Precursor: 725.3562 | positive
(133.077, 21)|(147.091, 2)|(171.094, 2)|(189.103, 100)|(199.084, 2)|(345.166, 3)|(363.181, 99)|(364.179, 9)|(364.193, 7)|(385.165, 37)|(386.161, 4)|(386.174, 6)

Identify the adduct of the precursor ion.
[2M+H]+
Exact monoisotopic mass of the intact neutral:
362.1743
Give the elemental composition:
C21H22N4O2
Formula, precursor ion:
C42H45N8O4+
Identify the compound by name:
3-methyl-5-{[3-(2-phenylethyl)-1,2,4-oxadiazol-5-yl]methyl}-2,3,4,5-tetrahydro-1H-1,5-benzodiazepin-2-one
Which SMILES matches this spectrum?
c1cccc(CCc2noc(CN3CC(C)C(=O)Nc4ccccc43)n2)c1
MS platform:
Bruker timsTOF Pro 2
Energy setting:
stepped 20/40/60 eV
CCS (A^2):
254.3
